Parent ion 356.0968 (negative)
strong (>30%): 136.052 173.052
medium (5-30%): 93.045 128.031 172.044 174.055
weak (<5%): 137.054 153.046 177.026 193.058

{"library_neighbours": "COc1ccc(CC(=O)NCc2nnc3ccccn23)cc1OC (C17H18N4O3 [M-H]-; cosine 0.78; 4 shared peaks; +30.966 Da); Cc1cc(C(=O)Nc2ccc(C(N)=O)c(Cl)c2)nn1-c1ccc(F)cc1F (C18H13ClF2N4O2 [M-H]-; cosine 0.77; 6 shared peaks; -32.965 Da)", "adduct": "[M-H]-", "candidate_formulas": "C9H15ClF3N9O (+0.2 ppm), C17H13F2N5O2 (+1.0 ppm), C13H25Cl2N3O2S (-1.1 ppm); 95 CHNOPSFCl formulas within 10 ppm", "formula": "C17H13F2N5O2", "smiles": "C(=O)(Nc1ccc(C(N)=O)nc1)c1cnn(-c2ccc(F)cc2F)c1C", "instrument": "Bruker timsTOF Pro 2", "collision_energy": "40 eV", "ccs": "196.7"}
